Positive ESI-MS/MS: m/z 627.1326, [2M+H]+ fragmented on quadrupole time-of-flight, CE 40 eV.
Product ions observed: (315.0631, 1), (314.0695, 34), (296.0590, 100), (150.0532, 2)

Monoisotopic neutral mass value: 313.0620. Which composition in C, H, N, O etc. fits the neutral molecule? C13H15NO6S. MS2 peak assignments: 314.0695 C13H16NO6S+, 296.0590 C13H14NO5S+. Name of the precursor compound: 4-(1,1-dioxo-1lambda6-thiolane-2-amido)-2-methoxybenzoic acid. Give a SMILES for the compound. C1CCS(=O)(=O)C1C(=O)Nc1ccc(C(=O)O)c(OC)c1.
